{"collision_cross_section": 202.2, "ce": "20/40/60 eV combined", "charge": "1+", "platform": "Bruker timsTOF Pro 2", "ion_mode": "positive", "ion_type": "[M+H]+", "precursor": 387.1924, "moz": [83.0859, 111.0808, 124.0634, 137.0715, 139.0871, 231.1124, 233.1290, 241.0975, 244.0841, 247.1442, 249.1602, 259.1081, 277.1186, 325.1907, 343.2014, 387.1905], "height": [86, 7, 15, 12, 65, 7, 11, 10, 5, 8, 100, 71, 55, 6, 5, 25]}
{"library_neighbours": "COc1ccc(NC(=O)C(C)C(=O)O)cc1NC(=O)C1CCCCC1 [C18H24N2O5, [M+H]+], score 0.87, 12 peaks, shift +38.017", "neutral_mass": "386.1842", "formula": "C21H26N2O5", "fragments": "277.1186 C14H17N2O4+; 259.1081 C14H15N2O3+; 249.1602 C14H21N2O2+; 241.0975 C14H13N2O2+; 233.1290 C13H17N2O2+; 139.0871 C7H11N2O+; 137.0715 C7H9N2O+; 83.0859 C6H11+", "rdbe": "10", "groups": "carboxylic acid, amide, methoxy, benzene ring", "smiles": "COc1ccc(NC(=O)C2(C(=O)O)CC=CC2)cc1NC(=O)C1CCCCC1"}
